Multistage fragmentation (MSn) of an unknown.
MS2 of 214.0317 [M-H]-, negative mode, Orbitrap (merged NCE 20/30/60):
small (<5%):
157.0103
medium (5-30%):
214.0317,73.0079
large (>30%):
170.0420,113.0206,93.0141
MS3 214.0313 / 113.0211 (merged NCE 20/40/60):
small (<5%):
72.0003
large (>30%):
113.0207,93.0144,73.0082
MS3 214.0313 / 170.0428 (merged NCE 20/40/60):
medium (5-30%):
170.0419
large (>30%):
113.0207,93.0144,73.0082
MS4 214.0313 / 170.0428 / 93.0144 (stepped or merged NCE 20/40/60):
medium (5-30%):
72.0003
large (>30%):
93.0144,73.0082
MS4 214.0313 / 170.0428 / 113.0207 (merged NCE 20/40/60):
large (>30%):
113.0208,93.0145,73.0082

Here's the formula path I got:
C9H6F2NO3-, minus C3H3NO3 gives C6H3F2-
C9H6F2NO3-, minus CO2 gives C8H6F2NO-, minus C2H4FNO gives C6H2F-
C9H6F2NO3-, minus CO2 gives C8H6F2NO-, minus C2H3NO gives C6H3F2-
FORMULA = C9H7F2NO3
NAME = 2-[(3,4-difluorophenyl)formamido]acetic acid
SMILES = O=C(O)CNC(=O)c1ccc(F)c(F)c1
